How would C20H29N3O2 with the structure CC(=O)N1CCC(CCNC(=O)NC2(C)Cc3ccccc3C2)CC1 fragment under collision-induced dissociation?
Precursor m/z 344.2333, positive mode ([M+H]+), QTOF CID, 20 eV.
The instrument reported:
<m_z>171.150 197.129 214.156 344.235 131.086 148.113 112.113 154.124</m_z>
<h>1.000 0.454 0.239 0.120 0.088 0.069 0.054 0.052</h>
<assignment>"C9H19N2O+" "C10H17N2O2+" "C10H20N3O2+" "C20H30N3O2+" "C10H11+" "C10H14N+" "C7H14N+" "C9H16NO+"</assignment>
